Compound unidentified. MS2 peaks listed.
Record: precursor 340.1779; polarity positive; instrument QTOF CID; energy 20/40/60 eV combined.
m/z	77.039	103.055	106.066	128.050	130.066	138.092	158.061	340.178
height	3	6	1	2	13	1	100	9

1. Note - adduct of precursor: [M+H]+
2. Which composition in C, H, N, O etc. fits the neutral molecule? C18H21N5O2
3. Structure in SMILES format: COCCn1nnc2c1CCN(C(=O)c1cn(C)c3ccccc13)C2
4. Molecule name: 3-[1-(2-methoxyethyl)-1H,4H,5H,6H,7H-[1,2,3]triazolo[4,5-c]pyridine-5-carbonyl]-1-methyl-1H-indole
